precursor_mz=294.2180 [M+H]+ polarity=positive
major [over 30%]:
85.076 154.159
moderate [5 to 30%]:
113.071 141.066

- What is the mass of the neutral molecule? 293.2103
- Possible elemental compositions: C9H27N9S (-1.0 ppm), C16H27N3O2 (+1.4 ppm), C13H28FN3O3 (-2.5 ppm); 8 CHNOPSFCl formulas within 10 ppm
- Write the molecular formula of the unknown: C16H27N3O2
- Product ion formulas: 154.159 C10H20N+, 113.071 C5H9N2O+, 85.076 C4H9N2+
- Loss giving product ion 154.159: C6H8N2O2
- Structure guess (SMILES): O=C(CN1CCNCC1=O)N1CCC(C2CCCC2)CC1
- Which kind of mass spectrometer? Bruker timsTOF Pro 2
- Collision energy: 40 eV
- CCS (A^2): 175.2
